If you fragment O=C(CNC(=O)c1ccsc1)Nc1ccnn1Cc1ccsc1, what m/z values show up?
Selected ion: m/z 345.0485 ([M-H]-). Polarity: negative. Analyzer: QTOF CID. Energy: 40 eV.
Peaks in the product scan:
# large (above 30% of base peak)
165.9973,178.0444,122.0066,138.0014,81.0333,82.0409
# medium (5-30%)
144.0574,82.9958
CCS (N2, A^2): 181.6
